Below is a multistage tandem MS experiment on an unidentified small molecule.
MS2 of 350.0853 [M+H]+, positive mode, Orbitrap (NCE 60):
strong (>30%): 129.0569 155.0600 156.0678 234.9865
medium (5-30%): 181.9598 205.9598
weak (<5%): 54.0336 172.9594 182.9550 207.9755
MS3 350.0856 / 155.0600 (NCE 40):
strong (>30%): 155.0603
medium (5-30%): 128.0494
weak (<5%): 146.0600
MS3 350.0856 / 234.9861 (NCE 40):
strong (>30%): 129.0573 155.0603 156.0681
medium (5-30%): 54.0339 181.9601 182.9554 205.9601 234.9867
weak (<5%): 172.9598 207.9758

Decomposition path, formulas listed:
C16H21BrN3O+, minus C6H14BrNO gives C10H7N2+
C16H21BrN3O+, minus C6H13NO gives C10H8BrN2+
Give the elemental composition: C16H20BrN3O. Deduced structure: CCC1CN(Cc2cnn(-c3ccc(Br)cc3)c2)CC1O.
